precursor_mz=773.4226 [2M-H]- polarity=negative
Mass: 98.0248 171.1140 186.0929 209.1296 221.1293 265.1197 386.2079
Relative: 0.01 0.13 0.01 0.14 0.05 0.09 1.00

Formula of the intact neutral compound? C21H29N3O4
Proposed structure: Cc1cccc(N2CC(C(=O)N3CCC(N(C)CC(=O)O)CC3)CC2=O)c1C
What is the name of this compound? 2-({1-[1-(2,3-dimethylphenyl)-5-oxopyrrolidine-3-carbonyl]piperidin-4-yl}(methyl)amino)acetic acid
Instrument: Bruker timsTOF Pro 2
Energy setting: 60 eV
Collision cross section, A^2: 274.7
